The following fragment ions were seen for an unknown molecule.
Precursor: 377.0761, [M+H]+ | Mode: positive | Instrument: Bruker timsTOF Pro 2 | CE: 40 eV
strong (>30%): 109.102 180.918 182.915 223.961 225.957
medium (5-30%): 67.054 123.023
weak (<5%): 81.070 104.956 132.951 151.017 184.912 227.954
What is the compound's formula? C15H21ClN2O3S2
What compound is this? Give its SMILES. c1cc(S(=O)(=O)N(C)CC(=O)NCCC2=CCCCC2)sc1Cl
